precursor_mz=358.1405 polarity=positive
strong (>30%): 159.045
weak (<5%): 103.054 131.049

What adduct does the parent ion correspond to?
[M+H]+
Assigned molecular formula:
C18H19N3O5
Which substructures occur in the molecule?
amide, methoxy, benzene ring, morpholine, furan
Tentative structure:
COCc1nc(C2COCCN2C(=O)c2oc3ccccc3c2C)no1
Name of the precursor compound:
3-[5-(methoxymethyl)-1,2,4-oxadiazol-3-yl]-4-(3-methyl-1-benzofuran-2-carbonyl)morpholine
MS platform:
Bruker timsTOF Pro 2
Collision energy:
40 eV
Collision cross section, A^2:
181.6
